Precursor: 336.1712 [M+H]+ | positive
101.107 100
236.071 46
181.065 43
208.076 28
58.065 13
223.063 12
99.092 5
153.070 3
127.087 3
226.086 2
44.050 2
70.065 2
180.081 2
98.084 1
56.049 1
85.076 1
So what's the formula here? C20H21N3O2. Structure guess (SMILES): c1c(Oc2ccccc2)ccc2[nH]c(C(=O)N3CCN(C)CC3)cc12. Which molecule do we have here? (4-methylpiperazin-1-yl)(5-phenoxy-1H-indol-2-yl)methanone. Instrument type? Orbitrap ID-X. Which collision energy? 60% (normalized).
